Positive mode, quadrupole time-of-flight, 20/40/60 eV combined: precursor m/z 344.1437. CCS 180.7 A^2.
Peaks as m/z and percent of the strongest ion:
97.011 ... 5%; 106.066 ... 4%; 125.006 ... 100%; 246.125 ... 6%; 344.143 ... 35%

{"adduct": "[M+H]+", "formula": "C18H21N3O2S", "smiles": "CCc1ccnc(C(=O)N2CCN(C(=O)c3ccc(C)s3)CC2)c1"}
